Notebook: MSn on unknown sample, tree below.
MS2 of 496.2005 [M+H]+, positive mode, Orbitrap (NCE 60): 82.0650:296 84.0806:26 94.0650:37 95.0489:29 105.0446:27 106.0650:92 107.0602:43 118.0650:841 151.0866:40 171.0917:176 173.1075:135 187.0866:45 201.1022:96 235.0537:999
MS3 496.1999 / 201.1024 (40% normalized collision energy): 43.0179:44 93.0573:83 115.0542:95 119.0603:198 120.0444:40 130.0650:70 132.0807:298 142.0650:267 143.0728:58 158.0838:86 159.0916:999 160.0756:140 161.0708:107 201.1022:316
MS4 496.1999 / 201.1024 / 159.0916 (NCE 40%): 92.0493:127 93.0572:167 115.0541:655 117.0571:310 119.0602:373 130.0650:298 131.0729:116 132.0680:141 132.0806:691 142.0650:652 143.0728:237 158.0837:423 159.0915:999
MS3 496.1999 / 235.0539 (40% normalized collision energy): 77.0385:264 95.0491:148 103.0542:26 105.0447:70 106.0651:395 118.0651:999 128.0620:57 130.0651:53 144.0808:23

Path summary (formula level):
C25H30N5O4S+, minus C13H17N3O3S gives C12H13N2O+, minus C2H2O gives C10H11N2+
C25H30N5O4S+, minus C14H19N3O2 gives C11H11N2O2S+
Formula: C25H29N5O4S
Name: 1-[(3,5-DIMETHYL-1-PHENYL-1H-PYRAZOL-4-YL)SULFONYL]-N-(4-ACETAMIDOPHENYL)PIPERIDINE-4-CARBOXAMIDE
Smiles: CC(=O)Nc1ccc(NC(=O)C2CCN(S(=O)(=O)c3c(C)nn(-c4ccccc4)c3C)CC2)cc1
